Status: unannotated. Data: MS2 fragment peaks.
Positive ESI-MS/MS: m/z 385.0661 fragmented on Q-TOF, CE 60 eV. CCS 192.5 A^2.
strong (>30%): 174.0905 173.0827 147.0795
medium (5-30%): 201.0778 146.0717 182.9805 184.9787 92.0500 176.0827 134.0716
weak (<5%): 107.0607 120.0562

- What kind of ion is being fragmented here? [M+H]+
- Formula: C18H17BrN4O
- Structure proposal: Cc1ccc(Br)cc1CC(=O)Nc1cccc(-n2cnnc2C)c1
